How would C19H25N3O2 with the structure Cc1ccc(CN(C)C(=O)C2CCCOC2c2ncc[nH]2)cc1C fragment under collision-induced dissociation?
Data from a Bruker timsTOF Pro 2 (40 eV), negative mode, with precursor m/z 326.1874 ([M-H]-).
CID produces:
strong (>30%): 119.062 [C7H7N2-] 147.056 [C8H7N2O-]
medium (5-30%): 67.018 [C4H3O-] 104.039 [C6H4N2-] 117.046 [C7H5N2-] 131.063 159.092 160.064 [C9H8N2O-] 174.094 [C11H12NO-] 178.076 [C9H10N2O2-] 191.082 [C10H11N2O2-] 228.140 [C15H18NO-]
